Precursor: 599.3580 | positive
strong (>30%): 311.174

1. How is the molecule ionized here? [2M+Na]+
2. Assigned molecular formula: C17H24N2O2
3. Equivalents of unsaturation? 7
4. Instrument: Bruker timsTOF Pro 2
5. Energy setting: stepped 20/40/60 eV
6. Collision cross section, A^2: 251.8
